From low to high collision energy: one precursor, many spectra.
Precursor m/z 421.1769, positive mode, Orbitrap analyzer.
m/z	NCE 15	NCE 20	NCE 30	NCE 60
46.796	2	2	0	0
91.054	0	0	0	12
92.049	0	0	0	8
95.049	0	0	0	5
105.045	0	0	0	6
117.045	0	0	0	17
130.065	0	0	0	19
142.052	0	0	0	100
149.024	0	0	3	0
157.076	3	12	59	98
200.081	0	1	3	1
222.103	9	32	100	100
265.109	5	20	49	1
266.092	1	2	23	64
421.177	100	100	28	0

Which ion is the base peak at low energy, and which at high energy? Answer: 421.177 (C25H21N6O+) and 222.103 (C14H12N3+), respectively.
ADDUCT	[M+H]+
FRAGMENTS	265.109 C15H13N4O+, 222.103 C14H12N3+, 157.076 C10H9N2+, 142.052 C9H6N2+, 130.065 C9H8N+
FORMULA	C25H20N6O
SMILES	c1ccccc1-c1nc(C(=O)NN=Cc2cn(C)c3ccccc23)nn1-c1ccccc1
